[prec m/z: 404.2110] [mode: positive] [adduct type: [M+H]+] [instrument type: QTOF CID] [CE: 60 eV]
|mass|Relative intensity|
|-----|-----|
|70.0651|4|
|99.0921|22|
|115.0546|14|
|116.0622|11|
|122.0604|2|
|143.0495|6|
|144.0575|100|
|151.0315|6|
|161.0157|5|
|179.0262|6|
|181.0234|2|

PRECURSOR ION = C22H31ClN3O2+
FORMULA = C22H30ClN3O2
SMILES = O=C(CN1CCN(C(=O)C2CC2c2cccc(Cl)c2)CC1)N1CCCCCC1
NAME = 1-(azepan-1-yl)-2-{4-[2-(3-chlorophenyl)cyclopropanecarbonyl]piperazin-1-yl}ethan-1-one
